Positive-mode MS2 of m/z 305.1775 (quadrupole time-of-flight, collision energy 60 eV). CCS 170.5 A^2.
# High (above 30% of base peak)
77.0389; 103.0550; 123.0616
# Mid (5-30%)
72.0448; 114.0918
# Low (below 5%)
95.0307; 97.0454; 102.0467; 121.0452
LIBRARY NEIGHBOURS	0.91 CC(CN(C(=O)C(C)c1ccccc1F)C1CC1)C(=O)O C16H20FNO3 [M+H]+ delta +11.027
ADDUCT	[M+H]+
FORMULA	C16H21FN4O
DIAGNOSTIC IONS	77.0389 = phenyl
RDBE	8
GROUPS	amide; benzene ring; aryl fluoride
SMILES	C(CCC(=O)N(CC)C(C)c1ccc(F)cc1)n1cncn1
